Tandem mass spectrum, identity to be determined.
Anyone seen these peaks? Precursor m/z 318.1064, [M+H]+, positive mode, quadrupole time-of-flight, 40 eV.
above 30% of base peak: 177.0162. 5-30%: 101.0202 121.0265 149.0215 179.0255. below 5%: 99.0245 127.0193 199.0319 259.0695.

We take [M+H]+, so the intact neutral weighs 318.1064 - 1.0073 = 317.0991 Da.
Candidates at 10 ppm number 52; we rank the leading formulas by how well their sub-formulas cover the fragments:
C13H14F3N3O3 +1.3 ppm, 100%
C11H11N9O3 +2.0 ppm, 100%
C9H13F2N9S +2.7 ppm, 100%
C16H13F2N3O2 +4.9 ppm, 100%
C11H14ClF2N7 +7.6 ppm, 100%
C13H14F3N3O3 or C11H11N9O3? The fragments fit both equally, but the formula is C13H14F3N3O3 (+1.3 ppm, RDBE 7).
Breaking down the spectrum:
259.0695 C11H10F3N2O2+, loss of C2H5NO
179.0255 C8H4FN2O2+, loss of C5H11F2NO
149.0215 C6H4F3O+, loss of C7H11N3O2
121.0265 C5H4F3+, loss of C8H11N3O3
101.0202 C5H3F2+, loss of C8H12FN3O3
For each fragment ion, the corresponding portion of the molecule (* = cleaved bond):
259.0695 *C(C)(C)c1noc(-c2cc(C)oc2C(F)(F)F)n1
149.0215 *c1cc(C)oc1C(F)(F)F
These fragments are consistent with N-(2-{5-[5-methyl-2-(trifluoromethyl)furan-3-yl]-1,2,4-oxadiazol-3-yl}propan-2-yl)acetamide, C13H14F3N3O3 (Cc1cc(-c2nc(C(C)(C)NC(C)=O)no2)c(C(F)(F)F)o1).
